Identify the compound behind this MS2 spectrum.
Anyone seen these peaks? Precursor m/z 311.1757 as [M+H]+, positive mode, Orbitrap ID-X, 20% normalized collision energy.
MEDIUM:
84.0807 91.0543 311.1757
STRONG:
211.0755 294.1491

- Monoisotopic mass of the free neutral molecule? 310.1681
- Precursor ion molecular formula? C19H23N2O2+
- Note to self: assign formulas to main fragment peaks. 294.1491 C19H20NO2+; 211.0755 C14H11O2+; 91.0543 C7H7+; 84.0807 C5H10N+
- m/z 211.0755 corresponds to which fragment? C14H11O2+
- What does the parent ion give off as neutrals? H3N (ammonia) to 294.1491
- Peaks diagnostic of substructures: 91.0543 = benzyl/tropylium
- Formula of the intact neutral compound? C19H22N2O2
- Ring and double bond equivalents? 10
- Key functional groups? amide, primary amine, benzene ring
- 2D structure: NC1(CNC(=O)c2ccc(OCc3ccccc3)cc2)CCC1
